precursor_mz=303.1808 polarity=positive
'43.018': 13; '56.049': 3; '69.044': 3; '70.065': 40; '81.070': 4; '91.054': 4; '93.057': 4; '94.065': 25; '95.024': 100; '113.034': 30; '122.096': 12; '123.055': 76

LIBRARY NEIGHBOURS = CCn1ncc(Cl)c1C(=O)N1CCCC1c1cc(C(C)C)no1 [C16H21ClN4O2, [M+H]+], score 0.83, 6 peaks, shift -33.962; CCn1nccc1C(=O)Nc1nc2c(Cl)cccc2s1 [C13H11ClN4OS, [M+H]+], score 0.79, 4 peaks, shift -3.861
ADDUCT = [M+H]+
NEUTRAL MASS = 302.1743
FORMULA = C16H22N4O2
FRAGMENTS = 123.055 C6H7N2O+, 122.096 C8H12N+, 95.024 C4H3N2O+, 94.065 C6H8N+, 93.057 C6H7N+, 70.065 C4H8N+, 69.044 C3H5N2+, 56.049 C3H6N+
SMILES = CCc1onc(C)c1C1CCCN1C(=O)c1ccnn1CC
NAME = 5-ETHYL-4-[1-(1-ETHYL-1H-PYRAZOLE-5-CARBONYL)PYRROLIDIN-2-YL]-3-METHYL-1,2-OXAZOLE
INSTRUMENT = Orbitrap ID-X
COLLISION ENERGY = NCE 60
